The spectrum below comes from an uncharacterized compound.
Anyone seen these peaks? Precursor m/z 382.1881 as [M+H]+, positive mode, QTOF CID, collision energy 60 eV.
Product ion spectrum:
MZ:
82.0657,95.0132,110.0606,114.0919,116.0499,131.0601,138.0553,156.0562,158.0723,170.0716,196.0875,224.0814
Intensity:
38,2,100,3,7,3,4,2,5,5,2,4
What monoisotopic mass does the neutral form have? 381.1801. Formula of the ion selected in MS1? C20H24N5O3+. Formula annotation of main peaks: 116.0499 C8H6N+; 110.0606 C6H8NO+; 82.0657 C5H8N+. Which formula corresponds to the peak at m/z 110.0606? C6H8NO+. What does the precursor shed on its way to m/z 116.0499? C12H18N4O3. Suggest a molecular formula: C20H23N5O3. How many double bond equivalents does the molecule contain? 12. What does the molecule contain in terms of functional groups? lactam; tertiary amine; benzene ring; indole; morpholine. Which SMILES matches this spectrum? c1ccc(-c2noc(C3CC(=O)N(CCN4CCOCC4)C3)n2)c2cc[nH]c12.
